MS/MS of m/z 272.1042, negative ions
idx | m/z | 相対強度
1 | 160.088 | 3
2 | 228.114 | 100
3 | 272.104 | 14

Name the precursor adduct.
[M-H]-
Molecular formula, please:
C14H15N3O3
Detected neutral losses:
CO2 (carbon dioxide) to 228.114
SMILES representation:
Cc1cccn2cc(CNC(=O)C3(C(=O)O)CC3)nc12
Instrument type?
Bruker timsTOF Pro 2
Which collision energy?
20 eV
Collision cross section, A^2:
172.9
